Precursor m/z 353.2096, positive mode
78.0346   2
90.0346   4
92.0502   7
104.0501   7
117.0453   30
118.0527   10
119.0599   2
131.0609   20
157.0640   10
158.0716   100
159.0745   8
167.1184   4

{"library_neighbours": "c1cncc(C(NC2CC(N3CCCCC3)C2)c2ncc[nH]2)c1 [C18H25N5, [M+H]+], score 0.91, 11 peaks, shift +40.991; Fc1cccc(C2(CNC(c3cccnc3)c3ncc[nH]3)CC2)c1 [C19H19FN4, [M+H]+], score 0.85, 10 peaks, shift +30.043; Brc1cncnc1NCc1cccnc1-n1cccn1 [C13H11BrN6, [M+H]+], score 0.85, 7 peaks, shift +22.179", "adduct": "[M+H]+", "formula": "C19H24N6O", "rdbe": "11", "groups": "secondary amine; pyridine; imidazole; pyrazole", "smiles": "Cn1nccc1C1OCCCC1CNC(c1ccccn1)c1ncc[nH]1", "instrument": "Bruker timsTOF Pro 2", "collision_energy": "60 eV", "ccs": "182.3"}
